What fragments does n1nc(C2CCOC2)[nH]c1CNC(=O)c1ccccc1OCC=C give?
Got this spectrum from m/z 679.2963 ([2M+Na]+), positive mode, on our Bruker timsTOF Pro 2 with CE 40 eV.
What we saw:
#Ion m/z | relative abundance
191.0901 | 0.084
267.0854 | 0.032
351.1424 | 1.000
